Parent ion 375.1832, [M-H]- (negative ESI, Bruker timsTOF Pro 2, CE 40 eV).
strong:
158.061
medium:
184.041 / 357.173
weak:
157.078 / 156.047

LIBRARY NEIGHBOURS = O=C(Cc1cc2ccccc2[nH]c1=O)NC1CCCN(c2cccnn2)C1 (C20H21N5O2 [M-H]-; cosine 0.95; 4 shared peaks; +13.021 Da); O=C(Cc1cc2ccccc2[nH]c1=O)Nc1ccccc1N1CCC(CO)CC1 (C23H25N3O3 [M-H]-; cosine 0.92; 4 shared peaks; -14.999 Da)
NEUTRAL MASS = 376.1899
CANDIDATE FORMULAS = C15H24N10S (-0.4 ppm), C22H24N4O2 (+1.5 ppm), C16H29ClN4O4 (+7.3 ppm), C19H25F5N2 (-8.8 ppm); 71 CHNOPSFCl formulas within 10 ppm
FORMULA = C22H24N4O2
FRAGMENTS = 357.173 C22H21N4O-; 184.041 C11H6NO2-; 158.061 C10H8NO-
SMILES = O=C(Cc1cc2ccccc2[nH]c1=O)NCC1CCN(c2ccncc2)CC1
